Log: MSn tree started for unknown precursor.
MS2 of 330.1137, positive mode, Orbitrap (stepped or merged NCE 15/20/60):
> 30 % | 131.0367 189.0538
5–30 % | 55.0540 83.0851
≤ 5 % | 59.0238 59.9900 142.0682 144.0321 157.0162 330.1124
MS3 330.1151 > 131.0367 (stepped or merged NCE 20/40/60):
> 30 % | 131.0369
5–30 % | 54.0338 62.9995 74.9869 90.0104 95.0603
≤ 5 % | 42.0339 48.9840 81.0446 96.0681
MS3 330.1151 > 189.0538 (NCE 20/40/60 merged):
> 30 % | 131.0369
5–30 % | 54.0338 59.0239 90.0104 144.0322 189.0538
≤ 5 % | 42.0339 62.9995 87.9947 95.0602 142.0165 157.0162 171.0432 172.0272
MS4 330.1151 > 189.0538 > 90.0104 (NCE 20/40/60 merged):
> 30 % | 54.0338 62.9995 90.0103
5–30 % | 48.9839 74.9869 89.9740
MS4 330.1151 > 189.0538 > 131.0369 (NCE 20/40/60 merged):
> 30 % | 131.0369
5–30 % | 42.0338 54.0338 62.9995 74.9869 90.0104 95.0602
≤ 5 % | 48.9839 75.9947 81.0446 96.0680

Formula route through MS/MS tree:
C13H21ClN5OS+ -(C8H13N3OS)-> C5H8ClN2+
C13H21ClN5OS+ -(C7H11NS)-> C6H10ClN4O+ -(CH2N2O)-> C5H8ClN2+
Anyone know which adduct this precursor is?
[M+H]+
MolecularFormula:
C13H20ClN5OS
What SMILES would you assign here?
Cc1nn(C)c(C(=O)NNC(=S)NC2CCCCC2)c1Cl
So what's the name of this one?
2-[(4-chloro-1,3-dimethyl-1H-pyrazol-5-yl)carbonyl]-N-cyclohexylhydrazinecarbothioamide
